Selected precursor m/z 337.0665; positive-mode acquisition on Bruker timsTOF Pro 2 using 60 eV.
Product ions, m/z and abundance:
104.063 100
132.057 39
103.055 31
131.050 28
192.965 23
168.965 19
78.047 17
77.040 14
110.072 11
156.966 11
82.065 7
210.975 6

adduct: [M+H]+
fragments: 192.965 C9H6Br+; 168.965 C7H6Br+; 131.050 C9H7O+; 104.063 C8H8+; 103.055 C8H7+
formula: C14H17BrN4O
groups: amide, benzene ring, aryl bromide
smiles: CCc1ccc(Br)cc1C(=O)NC(C)(C)c1c[nH]nn1
